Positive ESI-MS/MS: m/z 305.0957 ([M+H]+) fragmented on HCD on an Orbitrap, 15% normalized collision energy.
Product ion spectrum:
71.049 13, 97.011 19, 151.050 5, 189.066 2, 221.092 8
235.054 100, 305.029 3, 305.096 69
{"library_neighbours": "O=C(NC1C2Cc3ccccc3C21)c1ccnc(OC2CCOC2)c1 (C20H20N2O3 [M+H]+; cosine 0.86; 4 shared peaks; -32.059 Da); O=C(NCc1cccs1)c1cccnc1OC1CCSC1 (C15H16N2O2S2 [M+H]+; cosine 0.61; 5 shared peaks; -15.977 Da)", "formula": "C15H16N2O3S", "precursor_ion": "C15H17N2O3S+", "fragments": "235.054 C11H11N2O2S+; 97.011 C5H5S+; 71.049 C4H7O+", "smiles": "O=C(NCc1cccs1)c1ccnc(OC2CCOC2)c1"}
